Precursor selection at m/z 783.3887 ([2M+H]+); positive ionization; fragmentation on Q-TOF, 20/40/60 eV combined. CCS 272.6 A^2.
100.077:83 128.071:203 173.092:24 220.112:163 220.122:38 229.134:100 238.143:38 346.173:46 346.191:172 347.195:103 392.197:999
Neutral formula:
C23H25N3O3
What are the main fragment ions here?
392.197 C23H26N3O3+, 346.191 C22H24N3O+, 229.134 C14H17N2O+, 220.112 C16H14N+, 128.071 C6H10NO2+, 100.077 C5H10NO+
Which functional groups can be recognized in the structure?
carboxylic acid, amide, tertiary amine, benzene ring, indole, pyrrolidine
Connectivity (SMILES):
O=C(CN1CCCC1C(=O)O)NCC(c1ccccc1)c1c[nH]c2ccccc12
Assigned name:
1-({[2-(1H-indol-3-yl)-2-phenylethyl]carbamoyl}methyl)pyrrolidine-2-carboxylic acid
